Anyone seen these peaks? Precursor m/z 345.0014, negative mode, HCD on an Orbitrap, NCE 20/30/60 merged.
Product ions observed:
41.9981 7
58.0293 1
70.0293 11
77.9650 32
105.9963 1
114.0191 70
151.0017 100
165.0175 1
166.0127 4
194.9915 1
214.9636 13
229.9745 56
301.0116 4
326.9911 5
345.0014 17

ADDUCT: [M-H]-
CANDIDATE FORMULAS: C10H13F2O7PS (-0.3 ppm), C14H8FN4O2PS (-0.8 ppm), C12H11FN2O5S2 (-1.9 ppm), C12H3FN6O6 (-3.3 ppm), C10H12ClFO10 (-4.7 ppm); 71 CHNOPSFCl formulas within 5 ppm
FORMULA: C12H11FN2O5S2
FRAGMENTS: 151.0017 C8H4FS-, 114.0191 C4H4NO3-, 77.9650 NO2S-
DIAGNOSTIC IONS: 41.9981 = cyanate
SMILES: NC(=O)CC(NS(=O)(=O)c1cc2cc(F)ccc2s1)C(=O)O
